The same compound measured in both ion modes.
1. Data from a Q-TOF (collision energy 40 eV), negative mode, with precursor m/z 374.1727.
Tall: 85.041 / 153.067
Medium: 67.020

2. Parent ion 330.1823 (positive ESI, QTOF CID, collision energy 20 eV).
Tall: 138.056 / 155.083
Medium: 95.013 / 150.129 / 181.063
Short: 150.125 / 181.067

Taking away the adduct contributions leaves 329.1745 from 374.1727 as [M+HCOO]-, 329.1750 from 330.1823 as [M+H]+.
1. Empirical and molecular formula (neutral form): C18H23N3O3
2. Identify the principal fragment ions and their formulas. from the [M+HCOO]- precursor, 153.067 C7H9N2O2-, 85.041 C3H5N2O-, 67.020 C4H3O-
3. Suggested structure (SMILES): C(=O)(NCCNC(=O)NC(C)CCc1ccccc1)c1ccco1
4. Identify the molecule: N-(2-{[(4-phenylbutan-2-yl)carbamoyl]amino}ethyl)furan-2-carboxamide
